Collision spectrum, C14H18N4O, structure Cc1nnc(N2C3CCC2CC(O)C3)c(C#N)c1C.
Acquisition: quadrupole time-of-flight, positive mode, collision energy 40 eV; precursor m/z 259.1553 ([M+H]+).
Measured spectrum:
**abundant, >30%** 149.0829
**less abundant, 5-30%** 175.0981; 91.0542; 77.0385; 215.1301; 93.0700; 259.1553; 161.0829; 173.0826; 134.0718
**low abundance, <5%** 67.0543; 148.0878
